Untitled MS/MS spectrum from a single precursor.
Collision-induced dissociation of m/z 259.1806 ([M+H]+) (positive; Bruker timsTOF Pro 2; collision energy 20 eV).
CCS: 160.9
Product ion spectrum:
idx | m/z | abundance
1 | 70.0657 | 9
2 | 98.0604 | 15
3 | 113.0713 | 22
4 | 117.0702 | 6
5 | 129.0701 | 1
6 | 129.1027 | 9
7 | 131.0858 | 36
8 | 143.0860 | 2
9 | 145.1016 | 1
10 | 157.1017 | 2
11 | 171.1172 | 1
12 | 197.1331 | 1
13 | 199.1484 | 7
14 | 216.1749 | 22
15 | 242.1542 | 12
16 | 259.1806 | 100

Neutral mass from [M+H]+: 259.1806 - 1.0073 = 258.1733 Da.
How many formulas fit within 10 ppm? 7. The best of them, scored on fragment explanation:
C16H22N2O +0.4 ppm, 100%
C6H20F2N8O +2.0 ppm, 18%
C13H23FN2O2 -4.0 ppm, 37%
C9H19FN8 +6.4 ppm, 36%
Formula C16H22N2O matches the most product ion signal (+0.4 ppm, 7 rings plus double bonds).
Subformula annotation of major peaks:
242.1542 C16H20NO+, loss of ammonia (H3N)
216.1749 C15H22N+, loss of isocyanic acid (CHNO)
199.1484 C15H19+, loss of CH4N2O
131.0858 C10H11+, loss of C6H12N2O
129.1027 C6H13N2O+, loss of C10H10
117.0702 C9H9+, loss of C7H14N2O
113.0713 C5H9N2O+, loss of C11H14
98.0604 C5H8NO+, loss of C11H15N
70.0657 C4H8N+, loss of C12H15NO; pyrrolinium (proline/pyrrolidine immonium)
In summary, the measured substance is NC(=O)N1CCCC1CC1CCCc2ccccc21, of composition C16H22N2O.
No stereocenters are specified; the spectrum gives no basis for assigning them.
